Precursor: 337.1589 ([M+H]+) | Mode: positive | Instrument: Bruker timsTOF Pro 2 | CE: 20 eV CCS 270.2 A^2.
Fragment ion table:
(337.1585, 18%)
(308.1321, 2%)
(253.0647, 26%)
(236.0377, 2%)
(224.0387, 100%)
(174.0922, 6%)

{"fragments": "253.0647 C11H13N2O3S+; 224.0387 C10H10NO3S+; 174.0922 C11H12NO+", "formula": "C17H24N2O3S", "groups": "amide; sulfonamide; benzene ring", "smiles": "CC1(C)CN(C(=O)c2cc3c(c(S(N)(=O)=O)c2)CCC3)C1(C)C"}
